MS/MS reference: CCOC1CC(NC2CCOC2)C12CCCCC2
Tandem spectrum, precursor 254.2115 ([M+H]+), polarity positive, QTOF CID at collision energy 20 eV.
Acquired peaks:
S (over 30%):
121.102 [C9H13+]	208.170 [C13H22NO+]	254.212 [C15H28NO2+]
M (5 to 30%):
79.055 [C6H7+]	85.066 [C5H9O+]	93.071 [C7H9+]	139.112 [C9H15O+]	167.144 [C11H19O+]
W (up to 5%):
81.071 [C6H9+]	95.086 [C7H11+]	123.117 [C9H15+]	164.144 [C11H18N+]
CCS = 161.4
